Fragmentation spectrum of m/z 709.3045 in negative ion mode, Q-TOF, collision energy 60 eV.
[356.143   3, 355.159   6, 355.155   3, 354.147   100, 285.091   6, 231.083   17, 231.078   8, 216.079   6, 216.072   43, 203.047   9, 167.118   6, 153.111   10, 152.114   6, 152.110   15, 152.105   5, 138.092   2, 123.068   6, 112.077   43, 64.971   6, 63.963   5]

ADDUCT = [2M-H]-
FORMULA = C16H25N3O4S
PRECURSOR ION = C32H49N6O8S2-
FRAGMENTS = 285.091 C12H17N2O4S-, 112.077 C6H10NO-, 64.971 HO2S-, 63.963 O2S-
GROUPS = amide, sulfonamide
SMILES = CC(C)c1cc(CNS(=O)(=O)C2CN(C(=O)C3CCCC3)C2)on1
